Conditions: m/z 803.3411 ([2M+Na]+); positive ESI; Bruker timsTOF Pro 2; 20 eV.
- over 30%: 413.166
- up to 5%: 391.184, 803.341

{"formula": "C21H24F2N2O3"}
